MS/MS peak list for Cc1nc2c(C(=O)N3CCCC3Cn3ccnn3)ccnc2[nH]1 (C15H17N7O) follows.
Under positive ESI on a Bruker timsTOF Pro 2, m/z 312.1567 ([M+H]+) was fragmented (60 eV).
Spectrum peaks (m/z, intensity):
[78.0340,3]
[91.0293,20]
[92.0370,6]
[105.0451,35]
[132.0563,100]
[159.0681,3]
[160.0512,16]
